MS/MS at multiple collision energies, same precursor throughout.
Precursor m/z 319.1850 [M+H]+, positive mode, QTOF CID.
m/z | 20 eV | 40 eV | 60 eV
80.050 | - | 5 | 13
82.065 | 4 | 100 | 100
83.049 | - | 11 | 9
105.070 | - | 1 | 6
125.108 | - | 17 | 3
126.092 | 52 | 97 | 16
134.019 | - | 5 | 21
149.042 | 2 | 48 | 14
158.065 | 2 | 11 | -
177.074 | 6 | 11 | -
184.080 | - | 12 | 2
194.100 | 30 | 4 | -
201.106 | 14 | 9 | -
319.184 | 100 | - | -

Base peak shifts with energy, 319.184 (C18H27N2OS+) first, then 82.065 (C5H8N+) at the top of the ramp.
Based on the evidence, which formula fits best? C18H26N2OS. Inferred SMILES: CC1SCCN(C(=O)CC2CCNCC2)C1c1ccccc1.
